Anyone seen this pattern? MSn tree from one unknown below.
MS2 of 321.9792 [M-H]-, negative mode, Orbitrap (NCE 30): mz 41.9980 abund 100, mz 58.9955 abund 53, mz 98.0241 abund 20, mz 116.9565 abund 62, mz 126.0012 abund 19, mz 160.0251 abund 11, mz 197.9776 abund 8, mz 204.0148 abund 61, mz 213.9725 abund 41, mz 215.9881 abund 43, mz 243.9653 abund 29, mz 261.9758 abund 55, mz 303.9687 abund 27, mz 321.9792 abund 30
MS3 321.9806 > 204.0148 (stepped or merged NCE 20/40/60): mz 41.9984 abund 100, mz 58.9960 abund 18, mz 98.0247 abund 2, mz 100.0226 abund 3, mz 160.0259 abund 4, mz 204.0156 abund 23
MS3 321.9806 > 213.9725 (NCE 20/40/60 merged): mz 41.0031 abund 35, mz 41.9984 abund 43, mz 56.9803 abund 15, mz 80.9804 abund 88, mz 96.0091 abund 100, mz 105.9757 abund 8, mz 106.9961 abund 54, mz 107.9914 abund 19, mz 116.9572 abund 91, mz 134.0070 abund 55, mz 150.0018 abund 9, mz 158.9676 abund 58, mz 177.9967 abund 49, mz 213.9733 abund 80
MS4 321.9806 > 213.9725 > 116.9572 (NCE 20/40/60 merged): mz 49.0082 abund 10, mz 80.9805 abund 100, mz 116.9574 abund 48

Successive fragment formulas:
C11H13ClNO2S3- -(C4H3ClS)-> C7H10NO2S2-
C11H13ClNO2S3- -(C3H8S2)-> C8H5ClNO2S- -(C4H3NO2)-> C4H2ClS-
1. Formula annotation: C11H14ClNO2S3
2. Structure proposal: O=C(NCC1(O)CSCCSC1)c1ccc(Cl)s1
